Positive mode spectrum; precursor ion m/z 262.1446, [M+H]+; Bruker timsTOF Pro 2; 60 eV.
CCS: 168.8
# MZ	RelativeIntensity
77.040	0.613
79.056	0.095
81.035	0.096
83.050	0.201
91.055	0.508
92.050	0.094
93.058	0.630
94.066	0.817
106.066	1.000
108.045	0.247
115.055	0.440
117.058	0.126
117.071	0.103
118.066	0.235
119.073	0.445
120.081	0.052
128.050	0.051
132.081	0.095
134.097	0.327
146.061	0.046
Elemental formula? C15H19NO3. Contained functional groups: carboxylic acid; amide; benzene ring. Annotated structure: CC1CC1C(=O)Nc1ccc(C(C)(C)C(=O)O)cc1. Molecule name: 2-methyl-2-[4-(2-methylcyclopropaneamido)phenyl]propanoic acid.
